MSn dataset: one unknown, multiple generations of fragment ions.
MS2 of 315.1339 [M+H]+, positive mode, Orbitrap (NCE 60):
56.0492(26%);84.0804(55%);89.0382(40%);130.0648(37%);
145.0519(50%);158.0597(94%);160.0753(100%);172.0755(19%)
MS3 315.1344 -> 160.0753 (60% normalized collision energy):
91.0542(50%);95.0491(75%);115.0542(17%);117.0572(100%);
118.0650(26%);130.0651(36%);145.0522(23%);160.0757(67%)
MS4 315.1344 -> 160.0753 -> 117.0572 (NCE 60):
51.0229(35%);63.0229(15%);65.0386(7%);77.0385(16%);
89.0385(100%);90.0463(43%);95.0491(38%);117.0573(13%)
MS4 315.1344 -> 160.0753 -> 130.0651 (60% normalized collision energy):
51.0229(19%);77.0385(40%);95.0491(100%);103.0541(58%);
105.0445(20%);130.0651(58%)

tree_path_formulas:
C17H19N2O4+ -(C7H9NO3)-> C10H10NO+ -(C2H3O)-> C8H7N+
C17H19N2O4+ -(C7H9NO3)-> C10H10NO+ -(CH2O)-> C9H8N+
1. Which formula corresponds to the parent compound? C17H18N2O4
2. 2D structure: Cn1c(C(=O)N2CCCC(C(=O)O)C2)cc(=O)c2ccccc21
